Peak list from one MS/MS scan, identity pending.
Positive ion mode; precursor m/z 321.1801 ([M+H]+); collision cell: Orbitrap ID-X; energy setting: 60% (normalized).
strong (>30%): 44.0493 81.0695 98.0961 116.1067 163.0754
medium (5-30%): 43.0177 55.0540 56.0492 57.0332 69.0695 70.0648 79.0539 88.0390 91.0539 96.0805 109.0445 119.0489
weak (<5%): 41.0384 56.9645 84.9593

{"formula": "C17H24N2O4", "smiles": "C(=O)(NCCc1ccc2c(c1)OCCO2)N1CCCC(CO)C1"}
